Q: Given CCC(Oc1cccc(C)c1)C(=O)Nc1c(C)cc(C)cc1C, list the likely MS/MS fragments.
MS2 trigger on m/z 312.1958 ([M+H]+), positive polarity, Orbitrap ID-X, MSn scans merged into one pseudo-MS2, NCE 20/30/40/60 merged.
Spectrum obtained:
**high (above 30% of base peak)** 65.0385 [C5H5+] 91.0541 [C7H7+] 119.0853 [C9H11+] 121.0646 [C8H9O+] 134.0963 [C9H12N+] 149.0962 [C10H13O+] 162.0913 [C10H12NO+] 204.1385 [C13H18NO+]
**mid (5-30%)** 51.0229 [C4H3+] 77.0384 [C6H5+] 95.0490 [C6H7O+] 109.0646 [C7H9O+] 136.1121 [C9H14N+] 147.0676 [C9H9NO+] 148.0756 [C9H10NO+] 312.1981
